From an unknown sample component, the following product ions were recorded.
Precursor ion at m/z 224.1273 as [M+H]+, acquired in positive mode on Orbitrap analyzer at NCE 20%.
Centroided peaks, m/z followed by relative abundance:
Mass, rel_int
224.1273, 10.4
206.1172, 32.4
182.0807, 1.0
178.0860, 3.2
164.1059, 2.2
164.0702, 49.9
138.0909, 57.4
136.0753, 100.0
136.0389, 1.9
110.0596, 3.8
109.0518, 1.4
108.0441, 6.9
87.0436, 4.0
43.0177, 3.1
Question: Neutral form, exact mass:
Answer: 223.1208
Question: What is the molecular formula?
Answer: C12H17NO3
Question: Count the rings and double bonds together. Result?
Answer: 5
Question: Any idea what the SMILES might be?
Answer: CCOc1ccc(NC(=O)CC(C)O)cc1
Question: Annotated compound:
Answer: Bucetin
